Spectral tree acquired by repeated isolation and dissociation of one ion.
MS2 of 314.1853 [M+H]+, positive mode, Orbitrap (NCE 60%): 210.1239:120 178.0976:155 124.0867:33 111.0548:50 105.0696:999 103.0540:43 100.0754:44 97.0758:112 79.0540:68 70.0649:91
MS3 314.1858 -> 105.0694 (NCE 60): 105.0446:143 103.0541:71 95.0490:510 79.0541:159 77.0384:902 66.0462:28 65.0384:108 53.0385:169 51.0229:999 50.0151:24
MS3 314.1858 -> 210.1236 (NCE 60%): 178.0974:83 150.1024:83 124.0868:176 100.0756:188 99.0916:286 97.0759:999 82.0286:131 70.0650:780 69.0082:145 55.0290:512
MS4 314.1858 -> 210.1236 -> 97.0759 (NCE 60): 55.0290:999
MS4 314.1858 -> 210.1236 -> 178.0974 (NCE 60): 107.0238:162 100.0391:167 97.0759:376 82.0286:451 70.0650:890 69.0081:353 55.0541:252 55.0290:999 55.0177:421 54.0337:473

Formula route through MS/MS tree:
C18H24N3O2+ -(C10H15N3O2)-> C8H9+
C18H24N3O2+ -(C8H8)-> C10H16N3O2+ -(C5H7NO2)-> C5H9N2+
C18H24N3O2+ -(C8H8)-> C10H16N3O2+ -(CH4O)-> C9H12N3O+
1. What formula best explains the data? C18H23N3O2
2. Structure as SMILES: COCc1cc(=O)n(Cc2ccccc2C)c(N2CCCC2)n1
